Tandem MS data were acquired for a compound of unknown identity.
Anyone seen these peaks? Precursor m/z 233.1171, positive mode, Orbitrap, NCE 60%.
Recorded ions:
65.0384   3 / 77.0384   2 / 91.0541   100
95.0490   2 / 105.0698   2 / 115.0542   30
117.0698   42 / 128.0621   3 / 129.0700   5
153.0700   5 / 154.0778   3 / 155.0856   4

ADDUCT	[M+H]+
FORMULA	C14H16O3
GROUPS	lactone, methoxy, benzene ring
NAME	Dihydrokavain
SMILES	c1ccccc1CCC1CC(OC)=CC(=O)O1
